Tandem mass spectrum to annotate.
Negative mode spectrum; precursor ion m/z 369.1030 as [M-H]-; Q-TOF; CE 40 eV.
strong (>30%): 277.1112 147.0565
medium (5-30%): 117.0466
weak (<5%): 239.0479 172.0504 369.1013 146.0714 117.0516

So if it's [M-H]-, the molecule itself is 369.1030 + 1.0073 = 370.1103 Da.
formula_candidates=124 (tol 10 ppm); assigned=C18H18N4O3S; error=+0.9 ppm; rdbe=12
Main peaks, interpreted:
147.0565 C8H7N2O-, loss of C10H10N2O2S
117.0466 C7H5N2-, loss of C11H12N2O3S
Pretty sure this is O=C(NCc1nc2ccccc2[nH]1)c1ccc(N2CCCS2(=O)=O)cc1 - formula checks out as C18H18N4O3S.
